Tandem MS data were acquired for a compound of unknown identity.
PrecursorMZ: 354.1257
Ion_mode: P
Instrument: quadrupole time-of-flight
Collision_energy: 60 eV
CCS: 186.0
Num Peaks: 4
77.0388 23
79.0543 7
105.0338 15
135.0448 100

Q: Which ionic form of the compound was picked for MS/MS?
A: [M+H]+
Q: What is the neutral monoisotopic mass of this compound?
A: 353.1176
Q: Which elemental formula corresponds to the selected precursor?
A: C19H17FN3O3+
Q: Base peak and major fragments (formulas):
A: 105.0338 C7H5O+; 79.0543 C6H7+; 77.0388 C6H5+
Q: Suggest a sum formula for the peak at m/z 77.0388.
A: C6H5+
Q: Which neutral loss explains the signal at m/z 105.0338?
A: C12H12FN3O2
Q: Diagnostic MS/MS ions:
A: 77.0388 = phenyl
Q: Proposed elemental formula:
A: C19H16FN3O3
Q: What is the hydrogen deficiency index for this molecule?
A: 13
Q: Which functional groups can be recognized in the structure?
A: aniline nitrogen; benzene ring; aryl fluoride
Q: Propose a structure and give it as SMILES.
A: Cc1ccc(-n2ccnc(NCc3ccc4c(c3)OCO4)c2=O)cc1F
